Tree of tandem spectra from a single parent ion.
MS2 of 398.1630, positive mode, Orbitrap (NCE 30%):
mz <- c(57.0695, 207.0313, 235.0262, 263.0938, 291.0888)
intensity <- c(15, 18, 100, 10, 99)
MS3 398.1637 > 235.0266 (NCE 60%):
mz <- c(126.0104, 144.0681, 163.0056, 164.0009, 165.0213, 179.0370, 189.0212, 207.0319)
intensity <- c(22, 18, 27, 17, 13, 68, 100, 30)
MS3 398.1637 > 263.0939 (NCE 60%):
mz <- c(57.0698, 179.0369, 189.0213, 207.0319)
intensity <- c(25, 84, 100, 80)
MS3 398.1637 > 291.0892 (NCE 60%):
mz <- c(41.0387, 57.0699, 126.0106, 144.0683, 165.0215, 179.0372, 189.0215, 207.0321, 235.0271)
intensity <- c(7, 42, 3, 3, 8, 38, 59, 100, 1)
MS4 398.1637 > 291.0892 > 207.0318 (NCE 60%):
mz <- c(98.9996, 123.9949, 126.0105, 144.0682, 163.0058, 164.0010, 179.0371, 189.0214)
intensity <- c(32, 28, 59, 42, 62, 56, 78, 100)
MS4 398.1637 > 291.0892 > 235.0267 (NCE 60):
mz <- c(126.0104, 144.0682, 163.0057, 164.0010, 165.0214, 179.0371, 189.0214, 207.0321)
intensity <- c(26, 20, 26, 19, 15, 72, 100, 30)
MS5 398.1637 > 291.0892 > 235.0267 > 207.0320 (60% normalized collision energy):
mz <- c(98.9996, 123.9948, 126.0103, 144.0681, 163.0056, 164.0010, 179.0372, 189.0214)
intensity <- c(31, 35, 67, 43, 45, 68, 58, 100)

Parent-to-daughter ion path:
C22H25ClN3O2+ -(C11H17N)-> C11H8ClN2O2+
C22H25ClN3O2+ -(C8H9NO)-> C14H16ClN2O+
C22H25ClN3O2+ -(C7H9N)-> C15H16ClN2O2+ -(C5H8O)-> C10H8ClN2O+
C22H25ClN3O2+ -(C7H9N)-> C15H16ClN2O2+ -(C4H8)-> C11H8ClN2O2+ -(CO)-> C10H8ClN2O+
adduct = [M+H]+
formula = C22H24ClN3O2
name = 3-(7-chloro-4-isobutyl-3-oxo-3,4-dihydro-2-quinoxalinyl)-N-(3-methylphenyl)propanamide
smiles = c12ccc(Cl)cc1nc(CCC(=O)Nc1cccc(C)c1)c(=O)n2CC(C)C
